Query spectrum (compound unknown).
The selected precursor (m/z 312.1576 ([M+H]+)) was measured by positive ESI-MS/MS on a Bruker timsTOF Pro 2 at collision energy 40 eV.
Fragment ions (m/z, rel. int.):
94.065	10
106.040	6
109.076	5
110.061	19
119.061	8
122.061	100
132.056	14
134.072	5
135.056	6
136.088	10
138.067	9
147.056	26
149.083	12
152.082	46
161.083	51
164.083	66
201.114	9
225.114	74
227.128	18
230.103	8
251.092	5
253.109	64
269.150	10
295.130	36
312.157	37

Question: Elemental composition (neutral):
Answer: C15H17N7O
Question: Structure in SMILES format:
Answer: CCc1nc(C#N)cc(N2CCC(c3cc(O)nc(N)n3)C2)n1
